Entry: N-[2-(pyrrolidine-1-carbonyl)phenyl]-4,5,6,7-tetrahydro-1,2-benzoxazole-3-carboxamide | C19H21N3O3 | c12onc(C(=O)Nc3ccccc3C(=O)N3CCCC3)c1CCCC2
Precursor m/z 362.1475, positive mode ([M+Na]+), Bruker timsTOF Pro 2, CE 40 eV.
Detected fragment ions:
# m/z	RelativeIntensity [%]	Ion
92.0473	6	C4H7NNa+
146.0241	100	C8H4NO2+
158.0578	3	C8H9NNaO+
163.0468	3	C6H8N2NaO2+
163.0514	7
175.0522	3
211.0840	7	C11H12N2NaO+
212.0907	9	C11H13N2NaO+
217.0966	25	C12H13N2O2+
239.0795	8	C12H12N2NaO2+
291.0766	16	C17H11N2O3+
362.1457	12	C19H21N3NaO3+
